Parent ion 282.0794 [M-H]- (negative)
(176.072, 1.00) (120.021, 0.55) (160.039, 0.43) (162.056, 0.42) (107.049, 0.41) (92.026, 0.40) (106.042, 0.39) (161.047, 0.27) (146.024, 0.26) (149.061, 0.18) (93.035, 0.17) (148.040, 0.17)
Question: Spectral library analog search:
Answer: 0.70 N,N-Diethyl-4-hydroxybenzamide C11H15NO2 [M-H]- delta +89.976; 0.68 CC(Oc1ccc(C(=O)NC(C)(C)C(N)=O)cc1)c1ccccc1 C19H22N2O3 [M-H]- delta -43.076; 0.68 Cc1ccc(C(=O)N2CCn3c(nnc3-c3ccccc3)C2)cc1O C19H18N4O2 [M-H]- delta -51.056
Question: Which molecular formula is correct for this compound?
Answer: C13H17NO4S
Question: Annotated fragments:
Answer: 176.072 C10H10NO2-, 160.039 C9H6NO2-, 120.021 C7H4O2-
Question: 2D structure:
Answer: COc1ccc(C(=O)NC(CCSC)C(=O)O)cc1
Question: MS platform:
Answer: Bruker timsTOF Pro 2
Question: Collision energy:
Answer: 40 eV
Question: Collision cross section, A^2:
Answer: 256.2
